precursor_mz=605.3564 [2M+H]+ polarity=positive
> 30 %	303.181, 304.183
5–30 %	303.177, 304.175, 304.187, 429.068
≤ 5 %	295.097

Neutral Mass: 302.1743
Formula: C16H22N4O2
Fragments: 303.181 C16H23N4O2+
Instrument: Bruker timsTOF Pro 2
Collision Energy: 20 eV
Ccs: 234.1
